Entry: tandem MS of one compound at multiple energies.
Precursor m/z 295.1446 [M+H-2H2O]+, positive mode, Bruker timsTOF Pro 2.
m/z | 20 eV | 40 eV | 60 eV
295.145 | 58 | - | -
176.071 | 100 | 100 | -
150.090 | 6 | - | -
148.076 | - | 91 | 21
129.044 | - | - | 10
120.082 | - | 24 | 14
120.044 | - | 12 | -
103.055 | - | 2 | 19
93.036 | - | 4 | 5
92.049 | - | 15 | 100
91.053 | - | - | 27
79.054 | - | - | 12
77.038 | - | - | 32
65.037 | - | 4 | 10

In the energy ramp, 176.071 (C10H10NO2+) starts as the base peak and 92.049 (C6H6N+) ends as it.
Main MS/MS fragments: 176.071 C10H10NO2+; 148.076 C9H10NO+; 129.044 C8H5N2+; 120.082 C8H10N+; 120.044 C7H6NO+; 103.055 C8H7+; 92.049 C6H6N+; 91.053 C7H7+. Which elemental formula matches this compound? C18H22N2O4. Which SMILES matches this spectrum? O=C1CC(c2ccccc2)N(C(=O)C2CCC(C(=O)O)C2)CCN1.
